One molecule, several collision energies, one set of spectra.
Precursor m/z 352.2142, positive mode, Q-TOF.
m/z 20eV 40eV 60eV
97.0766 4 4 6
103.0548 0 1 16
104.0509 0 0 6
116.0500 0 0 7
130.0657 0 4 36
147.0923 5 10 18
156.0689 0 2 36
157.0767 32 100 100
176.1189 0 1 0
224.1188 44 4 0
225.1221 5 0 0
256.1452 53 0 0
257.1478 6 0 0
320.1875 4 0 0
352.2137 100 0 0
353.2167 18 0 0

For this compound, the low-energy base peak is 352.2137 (C20H26N5O+) and the high-energy base peak is 157.0767 (C10H9N2+).
What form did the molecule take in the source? [M+H]+. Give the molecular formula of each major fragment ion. 256.1452 C15H18N3O+; 224.1188 C14H14N3+; 157.0767 C10H9N2+; 156.0689 C10H8N2+; 147.0923 C9H11N2+; 130.0657 C9H8N+. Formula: C20H25N5O. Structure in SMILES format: COC1CC(c2nc(C)c(C)[nH]2)N(Cc2nccn2-c2ccccc2)C1. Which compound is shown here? 2-[(2S,4R)-4-methoxy-1-[(1-phenyl-1H-imidazol-2-yl)methyl]pyrrolidin-2-yl]-4,5-dimethyl-1H-imidazole.
